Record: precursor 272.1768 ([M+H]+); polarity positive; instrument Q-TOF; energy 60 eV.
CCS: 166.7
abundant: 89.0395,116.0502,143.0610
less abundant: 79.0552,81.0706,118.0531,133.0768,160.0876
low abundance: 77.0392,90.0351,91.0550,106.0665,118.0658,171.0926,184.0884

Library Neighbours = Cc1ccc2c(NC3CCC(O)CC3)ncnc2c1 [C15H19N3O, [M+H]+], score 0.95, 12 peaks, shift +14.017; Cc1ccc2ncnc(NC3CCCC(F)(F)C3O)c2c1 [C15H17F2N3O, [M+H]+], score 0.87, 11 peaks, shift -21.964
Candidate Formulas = C14H26NO2P (-2.2 ppm), C15H26ClNO (-2.8 ppm), C16H21N3O (+3.9 ppm), C10H23F2N3O3 (-4.5 ppm), C9H18FN9 (+9.6 ppm); 9 CHNOPSFCl formulas within 10 ppm
Formula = C16H21N3O
Precursor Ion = C16H22N3O+
Fragments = 160.0876 C9H10N3+, 143.0610 C9H7N2+, 79.0552 C6H7+
Groups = methoxy, benzene ring, pyrimidine
Smiles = COC1CCC(Nc2ncnc3ccc(C)cc23)CC1
